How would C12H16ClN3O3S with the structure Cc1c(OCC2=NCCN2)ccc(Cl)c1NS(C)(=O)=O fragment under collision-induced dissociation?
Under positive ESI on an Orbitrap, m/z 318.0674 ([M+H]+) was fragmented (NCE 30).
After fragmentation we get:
strong (>30%): 84.068 239.082
medium (5-30%): 203.105 318.068 85.076
weak (<5%): 195.032 222.080 204.113 196.040
